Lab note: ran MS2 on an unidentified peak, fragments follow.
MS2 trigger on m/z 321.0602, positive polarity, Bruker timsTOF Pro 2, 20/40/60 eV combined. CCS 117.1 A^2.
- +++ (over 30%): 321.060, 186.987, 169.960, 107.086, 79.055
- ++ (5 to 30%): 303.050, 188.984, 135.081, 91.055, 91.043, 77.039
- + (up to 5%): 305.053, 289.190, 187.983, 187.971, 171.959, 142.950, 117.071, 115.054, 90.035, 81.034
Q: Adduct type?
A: [M+H-NH3]+
Q: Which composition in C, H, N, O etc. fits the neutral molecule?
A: C15H20BrN3O
Q: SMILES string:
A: NC1CCC2(CC1)CC2C(=O)NCc1ncccc1Br
